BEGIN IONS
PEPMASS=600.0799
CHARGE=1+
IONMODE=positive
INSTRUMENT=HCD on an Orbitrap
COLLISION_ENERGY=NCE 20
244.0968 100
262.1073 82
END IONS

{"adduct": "[M+H]+", "formula": "C27H26BrN3O6S", "precursor_ion": "C27H27BrN3O6S+", "groups": "amide, sulfone, aniline nitrogen, benzene ring, piperazine, aryl bromide", "name": "STAT3-IN-3", "smiles": "C(=O)(C1=Cc2c(Br)cccc2S1(=O)=O)N1CCN(C(=O)c2cc3ccc(N(CC)CC)cc3oc2=O)CC1"}
